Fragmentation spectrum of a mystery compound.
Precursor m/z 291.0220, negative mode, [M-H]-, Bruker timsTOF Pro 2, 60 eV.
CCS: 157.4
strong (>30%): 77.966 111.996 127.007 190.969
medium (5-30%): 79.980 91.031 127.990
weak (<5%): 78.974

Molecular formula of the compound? C10H13ClN2O4S. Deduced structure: CCCC(NS(=O)(=O)c1cncc(Cl)c1)C(=O)O.
